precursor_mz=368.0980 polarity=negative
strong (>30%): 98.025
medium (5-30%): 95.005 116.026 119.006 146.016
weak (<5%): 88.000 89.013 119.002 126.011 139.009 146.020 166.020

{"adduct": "[M-H]-", "neutral_mass": "369.1049", "formula": "C15H14F3N5O3", "precursor_ion": "C15H13F3N5O3-", "fragments": "146.016 C7HFN3-; 116.026 C6H2N3-", "rdbe": "10", "smiles": "c1c(C(F)(F)F)ccc2nnc(CNC(=O)CCN3C(=O)CCC3=O)n12", "name": "3-(2,5-dioxopyrrolidin-1-yl)-N-{[6-(trifluoromethyl)-[1,2,4]triazolo[4,3-a]pyridin-3-yl]methyl}propanamide", "instrument": "Bruker timsTOF Pro 2", "collision_energy": "60 eV", "ccs": "171.1"}
